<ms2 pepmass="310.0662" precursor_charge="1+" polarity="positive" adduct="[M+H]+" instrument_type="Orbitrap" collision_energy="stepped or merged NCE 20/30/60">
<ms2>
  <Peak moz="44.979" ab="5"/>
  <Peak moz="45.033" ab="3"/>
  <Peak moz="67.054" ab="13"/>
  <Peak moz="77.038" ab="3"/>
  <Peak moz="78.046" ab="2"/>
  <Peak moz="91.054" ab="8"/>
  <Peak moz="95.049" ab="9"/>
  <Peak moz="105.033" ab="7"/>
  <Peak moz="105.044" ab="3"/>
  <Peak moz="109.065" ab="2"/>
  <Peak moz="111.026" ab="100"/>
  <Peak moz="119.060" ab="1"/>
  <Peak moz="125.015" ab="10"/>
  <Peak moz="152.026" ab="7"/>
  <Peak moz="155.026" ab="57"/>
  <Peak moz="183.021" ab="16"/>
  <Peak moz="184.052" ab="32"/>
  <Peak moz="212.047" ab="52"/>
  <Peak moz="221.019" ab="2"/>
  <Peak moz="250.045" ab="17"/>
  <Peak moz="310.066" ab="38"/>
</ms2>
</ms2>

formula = C15H16ClNO2S
groups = ester; methoxy; secondary amine; benzene ring; thiophene; aryl chloride
smiles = COC(=O)C(NCCc1cccs1)c1ccccc1Cl
